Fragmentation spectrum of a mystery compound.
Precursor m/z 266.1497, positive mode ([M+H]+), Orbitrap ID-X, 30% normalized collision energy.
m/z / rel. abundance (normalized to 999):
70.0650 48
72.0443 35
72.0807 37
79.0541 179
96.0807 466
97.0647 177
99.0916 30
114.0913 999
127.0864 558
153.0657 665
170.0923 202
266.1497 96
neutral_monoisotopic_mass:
265.1426
Any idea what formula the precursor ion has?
C13H20N3O3+
Determine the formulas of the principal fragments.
153.0657 C7H9N2O2+, 127.0864 C6H11N2O+, 114.0913 C6H12NO+
Write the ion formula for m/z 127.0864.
C6H11N2O+
What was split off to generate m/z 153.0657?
C6H11NO
State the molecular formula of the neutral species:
C13H19N3O3
DBE:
6
Moieties:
urea
What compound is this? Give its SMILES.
CC(C)c1cc(NC(=O)NC2CC3CCC2O3)no1
